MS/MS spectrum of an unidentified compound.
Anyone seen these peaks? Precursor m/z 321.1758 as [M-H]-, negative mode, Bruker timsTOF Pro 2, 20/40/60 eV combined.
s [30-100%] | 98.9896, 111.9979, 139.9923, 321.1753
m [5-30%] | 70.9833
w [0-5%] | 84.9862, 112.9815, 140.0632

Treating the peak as [M-H]- leaves a neutral of 321.1758 + 1.0073 = 322.1831 Da.
Accurate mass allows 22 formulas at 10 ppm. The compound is C16H26N4OS (+1.1 ppm, 6 rings plus double bonds).
Explaining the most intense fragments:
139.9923 C4H2N3OS-, loss of C12H23N
111.9979 C3H2N3S-, loss of C13H23NO
Rough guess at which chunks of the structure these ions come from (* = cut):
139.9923 *C(=O)CSc1nnc[nH]1
111.9979 *CSc1nnc[nH]1
The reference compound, O=C(CSc1nnc[nH]1)N(C1CCCCC1)C1CCCCC1, has the formula C16H26N4OS.
